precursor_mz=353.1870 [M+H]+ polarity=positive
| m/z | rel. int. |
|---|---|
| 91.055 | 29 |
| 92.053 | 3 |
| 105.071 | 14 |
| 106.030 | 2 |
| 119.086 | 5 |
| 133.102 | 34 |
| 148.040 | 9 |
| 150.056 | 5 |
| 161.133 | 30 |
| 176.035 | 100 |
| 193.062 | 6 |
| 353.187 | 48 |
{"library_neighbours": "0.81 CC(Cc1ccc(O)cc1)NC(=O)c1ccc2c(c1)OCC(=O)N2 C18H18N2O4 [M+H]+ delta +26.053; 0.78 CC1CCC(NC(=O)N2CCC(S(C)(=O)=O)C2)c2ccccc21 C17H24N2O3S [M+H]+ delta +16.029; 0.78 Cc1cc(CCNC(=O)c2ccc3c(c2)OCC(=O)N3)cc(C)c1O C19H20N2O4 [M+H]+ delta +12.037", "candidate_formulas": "C18H31ClF2S (-1.7 ppm), C21H24N2O3 (+2.9 ppm), C12H29N6O2PS (-3.7 ppm); 48 CHNOPSFCl formulas within 10 ppm", "formula": "C21H24N2O3", "fragments": "193.062 C9H9N2O3+, 176.035 C9H6NO3+, 161.133 C12H17+, 148.040 C8H6NO2+, 133.102 C10H13+, 119.086 C9H11+, 105.071 C8H9+, 91.055 C7H7+", "diagnostic_ions": "91.055 = benzyl/tropylium", "groups": "amide; lactam; benzene ring", "smiles": "CC(Cc1ccc(C(C)C)cc1)NC(=O)c1ccc2c(c1)OCC(=O)N2", "instrument": "Bruker timsTOF Pro 2", "collision_energy": "20/40/60 eV combined", "ccs": "189.8"}
